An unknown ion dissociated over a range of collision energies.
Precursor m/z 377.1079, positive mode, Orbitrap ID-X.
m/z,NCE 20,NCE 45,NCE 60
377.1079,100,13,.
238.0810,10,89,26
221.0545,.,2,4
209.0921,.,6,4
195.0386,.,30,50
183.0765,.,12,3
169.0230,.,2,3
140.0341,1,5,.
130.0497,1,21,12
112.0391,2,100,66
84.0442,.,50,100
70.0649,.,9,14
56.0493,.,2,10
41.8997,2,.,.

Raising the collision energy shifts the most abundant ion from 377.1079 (C17H18FN4O3S+) to 84.0442 (C4H6NO+).
Which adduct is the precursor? [M+H]+
Write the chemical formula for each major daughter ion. 238.0810 C11H13FN3S+; 195.0386 C9H8FN2S+; 183.0765 C8H11N2O3+; 112.0391 C5H6NO2+; 84.0442 C4H6NO+; 70.0649 C4H8N+
Formula: C17H17FN4O3S
Tentative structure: O=C(CN1C(=O)CCC1=O)N1CCN(c2nc3c(F)cccc3s2)CC1
